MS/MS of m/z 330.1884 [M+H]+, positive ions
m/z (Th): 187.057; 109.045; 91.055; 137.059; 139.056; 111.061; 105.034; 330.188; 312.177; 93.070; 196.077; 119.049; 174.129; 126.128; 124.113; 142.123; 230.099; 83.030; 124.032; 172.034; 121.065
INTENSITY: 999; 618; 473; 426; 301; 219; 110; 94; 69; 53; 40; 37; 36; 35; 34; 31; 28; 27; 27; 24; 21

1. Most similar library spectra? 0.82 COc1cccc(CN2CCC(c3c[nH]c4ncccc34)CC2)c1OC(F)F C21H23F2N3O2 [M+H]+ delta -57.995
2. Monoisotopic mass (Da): 329.1803
3. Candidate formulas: C17H25F2NO3 (+2.7 ppm), C14H30Cl2FN3 (+3.2 ppm), C12H23F4N5O (-8.4 ppm), C23H23NO (+9.6 ppm); 27 CHNOPSFCl formulas within 10 ppm
4. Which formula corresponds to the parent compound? C17H25F2NO3
5. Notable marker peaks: 91.055 = benzyl/tropylium
6. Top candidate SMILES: COc1cccc(CN2CCC(O)CC(C)(C)C2)c1OC(F)F
7. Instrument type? Bruker timsTOF Pro 2
8. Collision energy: 40 eV
